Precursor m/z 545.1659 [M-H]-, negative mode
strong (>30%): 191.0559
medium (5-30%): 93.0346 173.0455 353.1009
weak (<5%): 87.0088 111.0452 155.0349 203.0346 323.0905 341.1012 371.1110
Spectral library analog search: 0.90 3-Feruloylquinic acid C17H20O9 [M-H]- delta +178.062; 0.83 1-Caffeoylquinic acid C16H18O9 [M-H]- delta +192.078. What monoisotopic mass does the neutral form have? 546.1737. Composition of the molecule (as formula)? C27H30O12. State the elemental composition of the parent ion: C27H29O12-. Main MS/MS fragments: 191.0559 C7H11O6-; 173.0455 C7H9O5-; 93.0346 C6H5O-. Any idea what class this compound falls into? Phenylpropanoids and polyketides > 2-arylbenzofuran flavonoids. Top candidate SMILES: COc1cc(C2Oc3c(OC)cc(C=CC(=O)OC4CC(O)(C(=O)O)CC(O)C4O)cc3C2CO)ccc1O. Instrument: Orbitrap ID-X. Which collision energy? NCE 30.
